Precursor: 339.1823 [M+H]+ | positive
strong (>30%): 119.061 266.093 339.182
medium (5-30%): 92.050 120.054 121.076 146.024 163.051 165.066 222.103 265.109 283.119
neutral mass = 338.1743
candidate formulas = C19H22N4O2 (+2.2 ppm), C16H26N4O2S (-7.8 ppm), C16H23F5N2 (-9.2 ppm); 38 CHNOPSFCl formulas within 10 ppm
formula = C19H22N4O2
precursor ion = C19H23N4O2+
rdbe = 11
smiles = c1cc(C(=O)Nc2ccc(C(=O)NC(C)CC)cc2)nc(C2CC2)n1
instrument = Bruker timsTOF Pro 2
collision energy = stepped 20/40/60 eV
ccs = 195.3
